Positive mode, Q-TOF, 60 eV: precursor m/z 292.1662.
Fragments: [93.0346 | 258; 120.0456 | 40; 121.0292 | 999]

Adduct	[M+H]+
Candidate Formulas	C8H21N9OS (-0.2 ppm), C15H21N3O3 (+2.2 ppm), C10H21F4N3O2 (+6.6 ppm), C15H24ClF2N (+8.2 ppm); 14 CHNOPSFCl formulas within 10 ppm
Formula	C15H21N3O3
Fragments	121.0292 C7H5O2+; 120.0456 C7H6NO+; 93.0346 C6H5O+
Rdbe	7
Groups	amide, secondary amine, benzene ring, piperidine
Smiles	O(CC(N)=O)c1ccc(C(=O)N2CCCC(NC)C2)cc1
